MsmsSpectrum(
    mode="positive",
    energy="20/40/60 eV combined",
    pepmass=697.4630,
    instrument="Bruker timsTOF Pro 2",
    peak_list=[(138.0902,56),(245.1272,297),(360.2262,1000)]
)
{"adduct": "[2M+Na]+", "neutral_mass": "337.2365", "formula": "C18H31N3O3", "name": "N-(1-cyclohexanecarbonylpyrrolidin-3-yl)-2-(2-hydroxyethyl)pyrrolidine-1-carboxamide", "smiles": "O=C(C1CCCCC1)N1CCC(NC(=O)N2CCCC2CCO)C1"}
